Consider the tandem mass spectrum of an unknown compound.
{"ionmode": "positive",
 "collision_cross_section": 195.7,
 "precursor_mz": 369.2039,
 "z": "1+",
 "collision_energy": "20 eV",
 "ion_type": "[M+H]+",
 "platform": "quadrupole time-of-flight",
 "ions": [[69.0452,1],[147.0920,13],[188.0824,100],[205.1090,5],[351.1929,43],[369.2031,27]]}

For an [M+H]+ ion, the uncharged species has mass 369.2039 - 1.0073 = 368.1966 Da.
Note: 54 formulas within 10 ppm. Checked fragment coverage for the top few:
C19H24N6O2 +1.5 ppm, 100%
C16H25FN6O3 -1.6 ppm, 100%
C17H29N4O3P -3.0 ppm, 100%
C18H28N2O6 +5.1 ppm, 100%
C20H33O2PS +7.4 ppm, 96%
Both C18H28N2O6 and C19H24N6O2 rationalize the MS/MS pattern to the same extent, and the correct formula is C19H24N6O2 (+1.5 ppm, RDBE 11).
Formulas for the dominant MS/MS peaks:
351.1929 C19H23N6O+, loss of water (H2O)
205.1090 C10H13N4O+, loss of C9H12N2O
188.0824 C10H10N3O+, loss of C9H15N3O
147.0920 C9H11N2+, loss of C10H14N4O2
These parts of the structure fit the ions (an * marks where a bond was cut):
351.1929 *C1CC(Cn2cccn2)CC1NC(=O)c1ccc2[nH]c(N(C)C)nc2c1
205.1090 *NC(=O)c1ccc2[nH]c(N(C)C)nc2c1
188.0824 *C(=O)c1ccc2[nH]c(N(C)C)nc2c1
147.0920 *C1CC(Cn2cccn2)CC1*
Candidate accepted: CN(C)c1nc2cc(C(=O)NC3CC(Cn4cccn4)CC3O)ccc2[nH]1, C19H24N6O2.
